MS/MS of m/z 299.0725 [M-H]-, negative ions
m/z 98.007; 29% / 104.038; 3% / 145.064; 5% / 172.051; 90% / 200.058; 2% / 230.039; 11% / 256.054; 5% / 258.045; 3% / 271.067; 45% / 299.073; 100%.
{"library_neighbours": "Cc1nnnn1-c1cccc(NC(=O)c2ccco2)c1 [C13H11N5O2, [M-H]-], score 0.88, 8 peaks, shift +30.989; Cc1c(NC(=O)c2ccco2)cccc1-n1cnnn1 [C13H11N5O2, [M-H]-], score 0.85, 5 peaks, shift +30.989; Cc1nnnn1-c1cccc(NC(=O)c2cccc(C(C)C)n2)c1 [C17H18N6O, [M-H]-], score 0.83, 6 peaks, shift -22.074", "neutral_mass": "300.0793", "candidate_formulas": "C9H14F6O4 (+0.5 ppm), C13H12N6OS (+1.5 ppm), C9H20N2O5S2 (-5.3 ppm), C7H14F2N6O3S (-6.1 ppm), C11H18ClFO6 (+7.3 ppm); 55 CHNOPSFCl formulas within 10 ppm", "formula": "C13H12N6OS", "groups": "amide, benzene ring, thiazole", "smiles": "c1(C(=O)Nc2cccc(-n3nnnc3C)c2)cnc(C)s1", "name": "2-methyl-N-[3-(5-methyl-1H-1,2,3,4-tetrazol-1-yl)phenyl]-1,3-thiazole-5-carboxamide", "instrument": "Bruker timsTOF Pro 2", "collision_energy": "20 eV", "ccs": "170.4"}
